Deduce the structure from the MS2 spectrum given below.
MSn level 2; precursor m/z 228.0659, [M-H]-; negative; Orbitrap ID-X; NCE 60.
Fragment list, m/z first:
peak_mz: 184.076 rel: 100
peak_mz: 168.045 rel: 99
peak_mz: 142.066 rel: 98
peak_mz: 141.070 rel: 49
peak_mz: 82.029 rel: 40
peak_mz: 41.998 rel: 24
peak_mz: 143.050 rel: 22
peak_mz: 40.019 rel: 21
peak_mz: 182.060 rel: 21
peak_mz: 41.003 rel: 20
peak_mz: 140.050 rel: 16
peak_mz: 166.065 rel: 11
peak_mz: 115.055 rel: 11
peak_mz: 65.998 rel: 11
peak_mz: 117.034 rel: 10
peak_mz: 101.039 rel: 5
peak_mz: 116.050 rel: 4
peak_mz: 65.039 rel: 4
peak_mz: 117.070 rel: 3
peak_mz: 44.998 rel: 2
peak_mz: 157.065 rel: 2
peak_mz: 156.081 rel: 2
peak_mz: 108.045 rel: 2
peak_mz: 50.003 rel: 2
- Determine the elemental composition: C13H11NO3
- Structure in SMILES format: Cc1[nH]c(=O)c(C(=O)O)cc1-c1ccccc1
